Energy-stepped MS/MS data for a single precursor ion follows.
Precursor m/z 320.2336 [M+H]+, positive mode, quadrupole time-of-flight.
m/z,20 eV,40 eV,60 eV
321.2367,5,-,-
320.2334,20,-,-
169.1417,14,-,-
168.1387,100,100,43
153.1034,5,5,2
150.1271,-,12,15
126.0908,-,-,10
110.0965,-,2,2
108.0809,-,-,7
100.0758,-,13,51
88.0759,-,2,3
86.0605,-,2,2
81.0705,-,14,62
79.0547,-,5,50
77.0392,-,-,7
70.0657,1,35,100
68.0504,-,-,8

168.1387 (C10H18NO+) rules the low-energy spectrum, and 70.0657 (C4H8N+) rules the high-energy one.
Formula	C18H29N3O2
Smiles	CN(C)Cc1cc(OC2CCN(C3CCCCC3O)C2)ccn1
